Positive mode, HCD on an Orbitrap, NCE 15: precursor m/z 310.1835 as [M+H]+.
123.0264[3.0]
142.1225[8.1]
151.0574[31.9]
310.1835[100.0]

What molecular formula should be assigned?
C17H27NO2S
Ring/double-bond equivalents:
5
Q: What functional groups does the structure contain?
tertiary amine; thioether; benzene ring; morpholine
Structural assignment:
Cc1ccc(SCCOCCN2CC(C)OC(C)C2)cc1
